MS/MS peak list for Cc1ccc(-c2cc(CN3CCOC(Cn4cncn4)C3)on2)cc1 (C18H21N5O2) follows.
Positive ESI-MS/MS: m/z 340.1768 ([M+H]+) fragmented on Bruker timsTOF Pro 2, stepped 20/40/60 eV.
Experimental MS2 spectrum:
|| M/Z || Relative intensity % || ion ||
|| 91.0551 || 9 || C7H7+ ||
|| 108.0565 || 6 || C5H6N3+ ||
|| 112.0764 || 43 || C6H10NO+ ||
|| 144.0816 || 19 || C10H10N+ ||
|| 172.0770 || 13 || C11H10NO+ ||
|| 181.1092 || 100 || C8H13N4O+ ||
|| 271.1452 || 16 || C16H19N2O2+ ||
|| 340.1774 || 93 || C18H22N5O2+ ||
